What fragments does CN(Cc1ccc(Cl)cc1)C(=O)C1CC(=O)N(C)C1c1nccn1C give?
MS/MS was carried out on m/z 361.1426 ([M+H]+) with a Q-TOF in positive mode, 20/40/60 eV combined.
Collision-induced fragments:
125.0158 [100] <C7H6Cl+>, 361.1431 [87] <C18H22ClN4O2+>, 206.0934 [22], 124.0875 [20] <C6H10N3+>, 83.0606 [8] <C4H7N2+>, 330.1008 [8] <C17H17ClN3O2+>, 178.0981 [6] <C9H12N3O+>, 205.0857 [5], 89.0390 [5] <C7H5+>, 124.0395 [4] <C6H6NO2+>, 304.1223 [4] <C16H19ClN3O+>, 119.0609 [4] <C7H7N2+>
